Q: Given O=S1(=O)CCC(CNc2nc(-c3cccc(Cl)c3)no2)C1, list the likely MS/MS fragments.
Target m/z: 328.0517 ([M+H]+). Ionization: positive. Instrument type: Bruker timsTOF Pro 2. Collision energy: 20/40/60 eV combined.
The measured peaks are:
mz,intensity
75.023,7
111.000,42
133.032,22
153.022,100
176.038,18
328.052,11
CCS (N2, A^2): 172.3
